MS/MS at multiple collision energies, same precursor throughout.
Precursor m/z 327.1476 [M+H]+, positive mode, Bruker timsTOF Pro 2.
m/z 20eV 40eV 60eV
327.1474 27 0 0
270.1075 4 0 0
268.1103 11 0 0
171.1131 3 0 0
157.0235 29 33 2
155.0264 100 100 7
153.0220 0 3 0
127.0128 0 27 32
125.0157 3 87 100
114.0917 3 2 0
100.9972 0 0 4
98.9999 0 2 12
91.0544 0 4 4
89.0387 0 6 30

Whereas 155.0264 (C8H8ClO+) is the most intense fragment under gentle conditions, 125.0157 (C7H6Cl+) prevails under harsh ones.
Q: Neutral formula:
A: C16H23ClN2O3
Q: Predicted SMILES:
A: CNC(=O)C1(COC)CCCN1Cc1ccc(Cl)cc1OC
